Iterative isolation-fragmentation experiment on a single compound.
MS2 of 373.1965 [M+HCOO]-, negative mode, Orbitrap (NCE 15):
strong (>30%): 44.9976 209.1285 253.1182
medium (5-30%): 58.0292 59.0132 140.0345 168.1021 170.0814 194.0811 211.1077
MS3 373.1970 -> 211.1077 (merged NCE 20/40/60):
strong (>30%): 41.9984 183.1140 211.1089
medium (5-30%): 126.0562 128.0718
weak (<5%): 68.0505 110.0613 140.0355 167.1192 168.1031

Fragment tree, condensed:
C17H29N2O7- -(C7H14O4)-> C10H15N2O3-
{"formula": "C16H28N2O5", "class": "Organic acids and derivatives > Carboxylic acids and derivatives > Amino acids, peptides, and analogues", "smiles": "CCCC(NC(=O)OC(C)(C)C)C(OC(C)=O)C(=O)NC1CC1"}
